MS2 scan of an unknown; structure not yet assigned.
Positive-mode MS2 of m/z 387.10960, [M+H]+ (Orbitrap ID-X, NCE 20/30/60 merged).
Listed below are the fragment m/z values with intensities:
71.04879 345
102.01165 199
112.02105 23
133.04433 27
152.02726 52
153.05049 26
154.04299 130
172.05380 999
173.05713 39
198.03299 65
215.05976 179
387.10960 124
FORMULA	C16H17F3N4O2S
SMILES	CC(NC(=O)Nc1nnc(C2CCCO2)s1)c1cccc(C(F)(F)F)c1
